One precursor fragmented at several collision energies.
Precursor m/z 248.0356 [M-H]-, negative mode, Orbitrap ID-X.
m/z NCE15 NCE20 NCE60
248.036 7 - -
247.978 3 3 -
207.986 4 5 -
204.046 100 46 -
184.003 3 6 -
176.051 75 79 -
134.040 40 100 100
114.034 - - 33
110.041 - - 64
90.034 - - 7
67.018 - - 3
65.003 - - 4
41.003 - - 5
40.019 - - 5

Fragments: 204.046 C11H7FNO2-; 176.051 C10H7FNO-; 110.041 C6H5FN-
Formula: C12H8FNO4
Smiles: O=C(O)c1coc(C(=O)Nc2cccc(F)c2)c1
